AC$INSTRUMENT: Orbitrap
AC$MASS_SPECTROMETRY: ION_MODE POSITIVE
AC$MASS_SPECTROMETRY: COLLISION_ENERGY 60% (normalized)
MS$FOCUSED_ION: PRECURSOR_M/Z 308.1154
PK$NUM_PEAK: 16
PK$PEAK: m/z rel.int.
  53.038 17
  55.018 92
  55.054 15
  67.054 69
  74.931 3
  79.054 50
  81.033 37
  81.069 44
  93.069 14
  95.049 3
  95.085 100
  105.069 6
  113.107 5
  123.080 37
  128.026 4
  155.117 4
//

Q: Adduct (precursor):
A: [M+H]+
Q: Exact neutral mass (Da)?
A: 307.1088
Q: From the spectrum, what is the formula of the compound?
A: C15H18ClN3O2
Q: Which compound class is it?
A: N-phenylureas
Q: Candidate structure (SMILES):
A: O=C(NNC(=O)C1C2CCCCC21)Nc1ccc(Cl)cc1
